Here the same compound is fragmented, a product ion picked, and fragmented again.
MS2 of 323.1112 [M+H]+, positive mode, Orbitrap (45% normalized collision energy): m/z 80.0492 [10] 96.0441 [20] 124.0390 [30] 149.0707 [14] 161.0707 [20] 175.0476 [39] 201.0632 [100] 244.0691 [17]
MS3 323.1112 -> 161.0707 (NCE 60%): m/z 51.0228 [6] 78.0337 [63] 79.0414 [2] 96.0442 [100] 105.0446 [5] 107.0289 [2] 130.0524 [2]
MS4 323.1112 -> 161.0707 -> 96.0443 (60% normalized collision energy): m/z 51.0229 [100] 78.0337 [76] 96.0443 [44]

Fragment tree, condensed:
C15H14F3N4O+ -(C6H5F3N2)-> C9H9N2O+
FORMULA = C15H13F3N4O
SMILES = O=C(NC1CN(c2cc(C(F)(F)F)ccn2)C1)c1ccccn1
